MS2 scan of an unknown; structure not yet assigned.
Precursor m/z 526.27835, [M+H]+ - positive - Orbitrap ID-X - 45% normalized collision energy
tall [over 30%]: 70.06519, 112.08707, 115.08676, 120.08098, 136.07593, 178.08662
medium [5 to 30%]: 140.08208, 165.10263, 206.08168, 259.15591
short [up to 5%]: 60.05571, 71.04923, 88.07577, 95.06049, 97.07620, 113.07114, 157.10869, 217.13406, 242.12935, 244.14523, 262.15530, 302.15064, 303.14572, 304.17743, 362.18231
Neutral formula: C26H35N7O5
Identify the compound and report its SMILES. CC(=O)NC(Cc1ccc(O)cc1)C(=O)NC(CCCN=C(N)N)C(=O)NC(Cc1ccccc1)C(N)=O
Putative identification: DTP3
